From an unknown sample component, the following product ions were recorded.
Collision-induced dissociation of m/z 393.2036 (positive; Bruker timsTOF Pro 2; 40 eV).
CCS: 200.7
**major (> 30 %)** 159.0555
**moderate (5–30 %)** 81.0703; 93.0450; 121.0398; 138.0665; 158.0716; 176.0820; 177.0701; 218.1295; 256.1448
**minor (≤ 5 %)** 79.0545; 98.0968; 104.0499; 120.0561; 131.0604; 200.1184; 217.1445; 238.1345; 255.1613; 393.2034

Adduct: [M+H]+
Formula: C21H24N6O2
Name: rac-5-methyl-N-[(1R,2R)-2-{7-methylimidazo[1,2-a]pyridine-2-amido}cyclohexyl]pyrazine-2-carboxamide
Smiles: c1(C(=O)NC2CCCCC2NC(=O)c2cn3ccc(C)cc3n2)cnc(C)cn1
